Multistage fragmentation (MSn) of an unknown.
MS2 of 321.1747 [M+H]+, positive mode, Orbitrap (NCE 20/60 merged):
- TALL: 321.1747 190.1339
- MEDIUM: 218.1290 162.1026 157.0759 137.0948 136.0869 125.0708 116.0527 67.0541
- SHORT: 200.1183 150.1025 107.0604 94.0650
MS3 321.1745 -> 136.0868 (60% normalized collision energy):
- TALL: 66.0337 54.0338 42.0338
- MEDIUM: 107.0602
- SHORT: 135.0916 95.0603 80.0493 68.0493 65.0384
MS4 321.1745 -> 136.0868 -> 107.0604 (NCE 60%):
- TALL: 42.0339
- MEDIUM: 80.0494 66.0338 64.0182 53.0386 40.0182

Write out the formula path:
C16H25N4OS+ -(C9H15NOS)-> C7H10N3+ -(CH3N)-> C6H7N2+
FORMULA	C16H24N4OS
NAME	4-[1-(2,6-dimethylpyrimidin-4-yl)piperidine-3-carbonyl]thiomorpholine
SMILES	Cc1cc(N2CCCC(C(=O)N3CCSCC3)C2)nc(C)n1
